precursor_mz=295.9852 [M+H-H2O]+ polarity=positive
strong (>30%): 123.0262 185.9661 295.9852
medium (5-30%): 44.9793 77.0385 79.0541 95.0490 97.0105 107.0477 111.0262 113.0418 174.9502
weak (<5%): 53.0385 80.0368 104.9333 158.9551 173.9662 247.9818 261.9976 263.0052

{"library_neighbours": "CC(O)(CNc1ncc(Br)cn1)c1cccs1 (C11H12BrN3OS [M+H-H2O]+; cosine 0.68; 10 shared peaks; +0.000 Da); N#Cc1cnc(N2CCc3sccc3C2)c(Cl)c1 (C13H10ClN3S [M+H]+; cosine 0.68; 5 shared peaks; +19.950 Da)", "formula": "C11H12BrN3OS", "fragments": "185.9661 C5H5BrN3+; 123.0262 C7H7S+; 97.0105 C5H5S+", "rdbe": "7", "smiles": "Cc1ccsc1C(O)CNc1ncc(Br)cn1", "instrument": "Orbitrap ID-X, MSn scans merged into one pseudo-MS2", "collision_energy": "NCE 20/40/45/60 merged"}
